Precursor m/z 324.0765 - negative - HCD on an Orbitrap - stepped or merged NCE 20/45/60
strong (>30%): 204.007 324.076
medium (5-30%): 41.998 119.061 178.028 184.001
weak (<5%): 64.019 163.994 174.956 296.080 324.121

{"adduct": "[M-H]-", "candidate_formulas": "C15H11F4N3O (-0.1 ppm), C13H16FN5S2 (+2.0 ppm), C17H15ClF3N (-2.3 ppm), C12H21ClFN3S2 (-3.6 ppm); 33 CHNOPSFCl formulas within 5 ppm", "formula": "C15H11F4N3O", "diagnostic_ions": "41.998 = cyanate", "groups": "amide; benzene ring; pyrimidine; trifluoromethyl; aryl fluoride", "smiles": "O=C(Nc1ccc(F)c(C(F)(F)F)c1)c1cc(C2CC2)ncn1"}
